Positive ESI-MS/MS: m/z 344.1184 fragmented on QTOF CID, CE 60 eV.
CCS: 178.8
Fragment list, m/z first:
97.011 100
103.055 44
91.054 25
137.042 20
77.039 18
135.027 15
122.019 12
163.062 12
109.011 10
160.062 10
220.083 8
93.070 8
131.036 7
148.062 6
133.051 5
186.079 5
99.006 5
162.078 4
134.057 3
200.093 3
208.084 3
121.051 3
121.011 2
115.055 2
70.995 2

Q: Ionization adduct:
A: [M+H]+
Q: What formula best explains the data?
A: C16H17N5O2S
Q: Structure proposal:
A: COC(=O)Cn1ncc2c(N3CCCC3c3ccsc3)ncnc21
Q: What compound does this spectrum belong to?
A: methyl 2-{4-[2-(thiophen-3-yl)pyrrolidin-1-yl]-1H-pyrazolo[3,4-d]pyrimidin-1-yl}acetate
